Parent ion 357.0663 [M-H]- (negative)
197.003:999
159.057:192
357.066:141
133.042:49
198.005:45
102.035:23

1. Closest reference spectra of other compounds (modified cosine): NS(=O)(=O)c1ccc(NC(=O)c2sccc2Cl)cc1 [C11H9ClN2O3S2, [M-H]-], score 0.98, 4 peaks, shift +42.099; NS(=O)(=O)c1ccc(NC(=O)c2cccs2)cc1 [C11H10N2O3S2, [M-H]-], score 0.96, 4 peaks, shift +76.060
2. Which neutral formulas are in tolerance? C16H14N4O4S (0.0 ppm), C21H14ClF3 (-0.1 ppm), C17H15F4O2P (-2.8 ppm), C15H18O8S (+3.7 ppm), C12H16F2O10 (+6.8 ppm); 132 CHNOPSFCl formulas within 10 ppm
3. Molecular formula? C16H14N4O4S
4. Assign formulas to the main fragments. 197.003 C7H5N2O3S-; 159.057 C9H7N2O-
5. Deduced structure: NS(=O)(=O)c1ccc(NC(=O)Cc2n[nH]c(=O)c3ccccc23)cc1
6. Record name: 2-(4-oxo-3,4-dihydrophthalazin-1-yl)-N-(4-sulfamoylphenyl)acetamide
7. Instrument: Bruker timsTOF Pro 2
8. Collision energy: stepped 20/40/60 eV
9. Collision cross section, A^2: 186.2
